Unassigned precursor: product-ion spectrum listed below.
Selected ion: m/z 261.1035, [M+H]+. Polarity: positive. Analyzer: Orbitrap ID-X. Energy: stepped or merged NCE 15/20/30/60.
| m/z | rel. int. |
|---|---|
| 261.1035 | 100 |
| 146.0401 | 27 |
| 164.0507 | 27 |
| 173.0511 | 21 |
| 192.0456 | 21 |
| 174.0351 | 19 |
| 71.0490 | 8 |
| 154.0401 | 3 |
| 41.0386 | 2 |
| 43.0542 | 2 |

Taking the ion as [M+H]+, the neutral mass is 261.1035 - 1.0073 = 260.0962 Da.
Neutral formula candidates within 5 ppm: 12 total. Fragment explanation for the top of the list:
C14H13FN2O2 +0.5 ppm, 98%
C6H15ClF2N6O -0.7 ppm, 40%
C15H17O2P -1.5 ppm, 26%
C16H17ClO -2.2 ppm, 10%
C9H14ClFN6 +3.7 ppm, 18%
Top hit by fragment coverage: C14H13FN2O2 [+0.5 ppm, RDBE 9]
Consistent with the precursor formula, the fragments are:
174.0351 C10H5FNO+, loss of C4H9NO
173.0511 C10H6FN2+, loss of C4H8O2
146.0401 C9H5FN+, loss of C5H9NO2
71.0490 C4H7O+, loss of C10H7FN2O
Fragment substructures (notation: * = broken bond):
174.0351 *C(=O)c1cc(F)cc2cccnc12
146.0401 *c1cc(F)cc2cccnc12
71.0490 *C1CCOC1
Taken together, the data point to c1(F)cc(C(=O)NC2CCOC2)c2ncccc2c1 (C14H13FN2O2).
Spatial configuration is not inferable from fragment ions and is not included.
